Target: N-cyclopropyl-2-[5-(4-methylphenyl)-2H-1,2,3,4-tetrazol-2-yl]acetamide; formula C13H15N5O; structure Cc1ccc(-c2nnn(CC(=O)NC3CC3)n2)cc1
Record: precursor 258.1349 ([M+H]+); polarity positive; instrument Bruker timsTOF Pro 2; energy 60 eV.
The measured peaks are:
over 30%: 118.0647,116.0495,91.0550
5 to 30%: 117.0577,105.0703,104.0628,77.0388,70.0636
CCS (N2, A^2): 162.3
